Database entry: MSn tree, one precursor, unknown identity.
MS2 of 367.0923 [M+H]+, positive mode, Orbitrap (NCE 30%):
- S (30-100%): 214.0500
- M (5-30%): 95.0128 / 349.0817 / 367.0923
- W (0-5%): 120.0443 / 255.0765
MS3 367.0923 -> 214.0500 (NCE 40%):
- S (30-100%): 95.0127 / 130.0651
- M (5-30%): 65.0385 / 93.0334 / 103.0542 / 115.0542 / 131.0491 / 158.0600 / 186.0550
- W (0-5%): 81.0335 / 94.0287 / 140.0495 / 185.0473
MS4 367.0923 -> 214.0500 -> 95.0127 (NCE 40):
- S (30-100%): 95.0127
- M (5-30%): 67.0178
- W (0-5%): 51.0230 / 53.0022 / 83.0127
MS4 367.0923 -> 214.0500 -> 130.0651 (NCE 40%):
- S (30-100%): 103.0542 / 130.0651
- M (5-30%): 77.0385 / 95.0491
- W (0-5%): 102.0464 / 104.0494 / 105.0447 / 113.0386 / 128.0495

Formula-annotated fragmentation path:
C19H15N2O6+ -(C7H7NO3)-> C12H8NO3+ -(C7H5NO)-> C5H3O2+
Formula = C19H14N2O6
Class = Benzenoids > Benzene and substituted derivatives > Anilides
Smiles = c1ccc(NC(=O)c2ccco2)cc1C(=O)Nc1ccc(O)c(C(=O)O)c1
